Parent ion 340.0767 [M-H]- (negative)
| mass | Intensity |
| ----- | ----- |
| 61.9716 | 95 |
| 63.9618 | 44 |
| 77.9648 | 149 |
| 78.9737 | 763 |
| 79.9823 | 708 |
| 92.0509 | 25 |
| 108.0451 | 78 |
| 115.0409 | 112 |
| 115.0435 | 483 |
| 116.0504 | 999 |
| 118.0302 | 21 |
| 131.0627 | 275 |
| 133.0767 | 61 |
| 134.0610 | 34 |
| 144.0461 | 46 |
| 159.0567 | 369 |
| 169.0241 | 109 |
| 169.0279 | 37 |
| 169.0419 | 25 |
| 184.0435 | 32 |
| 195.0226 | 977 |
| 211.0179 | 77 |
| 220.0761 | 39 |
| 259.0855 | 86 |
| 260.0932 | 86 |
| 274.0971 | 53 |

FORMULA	C17H15N3O3S
FRAGMENTS	195.0226 C8H7N2O2S-; 116.0504 C8H6N-; 78.9737 HNO2S-
SMILES	NS(=O)(=O)c1ccc2c(c1)N(C(=O)c1cc3ccccn3c1)CC2
INSTRUMENT	Bruker timsTOF Pro 2
COLLISION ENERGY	60 eV
CCS	178.8
